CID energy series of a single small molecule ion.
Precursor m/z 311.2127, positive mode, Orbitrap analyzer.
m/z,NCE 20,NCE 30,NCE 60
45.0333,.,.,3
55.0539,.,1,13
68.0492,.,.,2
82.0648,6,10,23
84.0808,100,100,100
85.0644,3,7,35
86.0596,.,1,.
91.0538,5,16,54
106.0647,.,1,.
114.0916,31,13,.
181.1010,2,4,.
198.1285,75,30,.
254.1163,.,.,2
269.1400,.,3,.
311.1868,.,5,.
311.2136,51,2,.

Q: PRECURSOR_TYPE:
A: [M+H]+
Q: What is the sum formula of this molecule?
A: C20H26N2O
Q: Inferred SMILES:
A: c1ccc(CN(Cc2ccccc2)C2CCNCC2OC)cc1
